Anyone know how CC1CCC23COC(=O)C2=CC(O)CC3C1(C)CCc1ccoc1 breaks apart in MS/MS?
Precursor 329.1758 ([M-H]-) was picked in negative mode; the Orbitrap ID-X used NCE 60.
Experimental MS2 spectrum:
44.998 10 CHO2-
229.123 10 C15H17O2-
255.138 22 C17H19O2-
255.175 33 C18H23O-
268.109 47 C17H16O3-
283.132 80 C18H19O3-
285.149 18 C18H21O3-
299.127 21 C18H19O4-
299.164 14 C19H23O3-
301.179 100 C19H25O3-
313.142 13 C19H21O4-
329.174 10 C20H25O4-
